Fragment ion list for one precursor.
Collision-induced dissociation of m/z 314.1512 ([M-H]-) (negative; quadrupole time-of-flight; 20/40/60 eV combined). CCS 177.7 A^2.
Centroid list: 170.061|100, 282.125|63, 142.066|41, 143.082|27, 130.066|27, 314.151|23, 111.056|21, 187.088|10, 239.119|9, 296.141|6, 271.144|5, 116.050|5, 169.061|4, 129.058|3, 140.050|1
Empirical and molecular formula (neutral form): C17H21N3O3
Structure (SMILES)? COC1CC(C(N)=O)N(C(=O)Cn2c(C)cc3ccccc32)C1
So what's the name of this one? (2S,4S)-4-methoxy-1-[2-(2-methyl-1H-indol-1-yl)acetyl]pyrrolidine-2-carboxamide
